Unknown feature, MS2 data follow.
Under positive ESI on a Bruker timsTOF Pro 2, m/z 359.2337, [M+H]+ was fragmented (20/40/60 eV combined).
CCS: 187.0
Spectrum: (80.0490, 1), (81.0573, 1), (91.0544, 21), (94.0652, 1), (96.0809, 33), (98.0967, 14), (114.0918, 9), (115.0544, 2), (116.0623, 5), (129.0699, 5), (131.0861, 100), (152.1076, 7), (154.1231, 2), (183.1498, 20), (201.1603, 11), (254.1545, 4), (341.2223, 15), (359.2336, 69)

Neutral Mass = 358.2256
Fragments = 341.2223 C21H29N2O2+, 201.1603 C10H21N2O2+, 183.1498 C10H19N2O+, 131.0861 C10H11+, 114.0918 C6H12NO+, 98.0967 C6H12N+, 96.0809 C6H10N+, 91.0544 C7H7+
Neutral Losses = H2O (water) to 341.2223
Formula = C21H30N2O3
Rdbe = 8
Groups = amide, alcohol, tertiary amine, benzene ring, piperidine, morpholine
Smiles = O=C(C1CCCc2ccccc21)N1CCC(O)(CN2CCOCC2)CC1
Name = 4-[(morpholin-4-yl)methyl]-1-(1,2,3,4-tetrahydronaphthalene-1-carbonyl)piperidin-4-ol
